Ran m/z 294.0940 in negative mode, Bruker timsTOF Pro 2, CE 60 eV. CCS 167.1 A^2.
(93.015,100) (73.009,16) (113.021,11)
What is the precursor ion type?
[M-H]-
Neutral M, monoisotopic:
295.1020
Formulas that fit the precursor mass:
C15H15F2NO3 (-2.5 ppm), C10H21N3O3S2 (-3.9 ppm), C7H16F3N3O6 (+7.3 ppm); 32 CHNOPSFCl formulas within 10 ppm
Formula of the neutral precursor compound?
C15H15F2NO3
Precursor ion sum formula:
C15H14F2NO3-
Enter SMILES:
O=C(O)C1CC1C(=O)NC(c1cc(F)ccc1F)C1CC1
Any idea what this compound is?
2-{[cyclopropyl(2,5-difluorophenyl)methyl]carbamoyl}cyclopropane-1-carboxylic acid
